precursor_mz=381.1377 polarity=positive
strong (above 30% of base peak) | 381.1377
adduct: [M+H]+
formula: C20H20N4O2S
precursor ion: C20H21N4O2S+
instrument: Orbitrap ID-X
collision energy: 20% (normalized)
